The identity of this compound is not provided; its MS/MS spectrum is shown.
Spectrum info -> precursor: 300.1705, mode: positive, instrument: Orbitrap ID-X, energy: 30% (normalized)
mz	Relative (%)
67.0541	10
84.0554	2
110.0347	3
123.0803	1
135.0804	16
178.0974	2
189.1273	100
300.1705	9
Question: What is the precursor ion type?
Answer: [M+H]+
Question: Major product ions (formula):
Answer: 189.1273 C13H17O+; 135.0804 C9H11O+; 110.0347 C4H4N3O+; 67.0541 C5H7+
Question: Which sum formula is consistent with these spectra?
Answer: C17H21N3O2
Question: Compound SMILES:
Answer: COc1cc(C2(C(=O)Nc3cn[nH]c3)CCCC2)ccc1C
